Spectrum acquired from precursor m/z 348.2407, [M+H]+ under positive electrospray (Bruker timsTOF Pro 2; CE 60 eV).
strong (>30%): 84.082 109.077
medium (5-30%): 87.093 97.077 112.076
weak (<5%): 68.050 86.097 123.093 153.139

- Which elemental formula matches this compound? C18H29N5O2
- Which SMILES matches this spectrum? Cc1n[nH]c(C)c1CCC(=O)N1CCN(C2CCCCNC2=O)CC1
- Name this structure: 3-{4-[3-(3,5-dimethyl-1H-pyrazol-4-yl)propanoyl]piperazin-1-yl}azepan-2-one
